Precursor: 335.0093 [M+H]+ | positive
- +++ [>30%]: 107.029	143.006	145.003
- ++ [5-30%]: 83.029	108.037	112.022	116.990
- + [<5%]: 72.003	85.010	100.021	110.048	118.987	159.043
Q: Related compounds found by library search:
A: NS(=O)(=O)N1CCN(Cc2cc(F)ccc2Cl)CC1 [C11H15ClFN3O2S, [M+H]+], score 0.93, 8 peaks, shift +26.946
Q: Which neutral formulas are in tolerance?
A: C8H9ClF2N2O8 (+1.4 ppm), C12H12ClFN2O2S2 (+2.2 ppm), C17H3F5O2 (-9.9 ppm); 113 CHNOPSFCl formulas within 10 ppm
Q: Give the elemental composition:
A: C12H12ClFN2O2S2
Q: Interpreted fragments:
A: 143.006 C7H5ClF+; 112.022 C5H6NS+; 108.037 C7H5F+; 107.029 C7H4F+
Q: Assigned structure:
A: c1cc(CS(=O)(=O)NCc2ncc(C)s2)cc(Cl)c1F
Q: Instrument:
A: Bruker timsTOF Pro 2
Q: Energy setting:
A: 60 eV
Q: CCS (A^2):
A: 167.9
